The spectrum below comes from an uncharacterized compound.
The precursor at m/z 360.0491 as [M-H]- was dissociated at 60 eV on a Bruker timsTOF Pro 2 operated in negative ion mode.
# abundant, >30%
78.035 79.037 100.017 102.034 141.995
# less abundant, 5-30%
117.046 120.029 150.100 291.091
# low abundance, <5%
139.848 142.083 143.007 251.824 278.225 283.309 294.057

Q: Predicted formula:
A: C13H16FN3O4S2
Q: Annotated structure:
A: C1(NS(C)(=O)=O)CCCN(S(=O)(=O)c2ccc(C#N)cc2F)C1
